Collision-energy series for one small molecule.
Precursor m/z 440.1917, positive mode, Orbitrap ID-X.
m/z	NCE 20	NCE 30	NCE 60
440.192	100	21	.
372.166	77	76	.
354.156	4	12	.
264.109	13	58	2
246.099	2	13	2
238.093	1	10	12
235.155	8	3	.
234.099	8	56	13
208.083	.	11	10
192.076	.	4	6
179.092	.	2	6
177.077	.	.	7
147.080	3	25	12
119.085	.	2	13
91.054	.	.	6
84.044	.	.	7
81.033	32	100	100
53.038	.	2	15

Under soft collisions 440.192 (C22H26N5O5+) leads; under hard collisions 81.033 (C5H5O+) leads.
Q: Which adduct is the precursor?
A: [M+H]+
Q: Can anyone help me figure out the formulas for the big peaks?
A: 372.166 C18H22N5O4+; 354.156 C18H20N5O3+; 264.109 C11H14N5O3+; 246.099 C11H12N5O2+; 238.093 C9H12N5O3+; 234.099 C10H12N5O2+; 208.083 C8H10N5O2+; 147.080 C10H11O+
Q: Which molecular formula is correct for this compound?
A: C22H25N5O5
Q: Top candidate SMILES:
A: Cc1ccccc1OCC(O)Cn1c(NCc2ccco2)nc2c1c(=O)n(C)c(=O)n2C
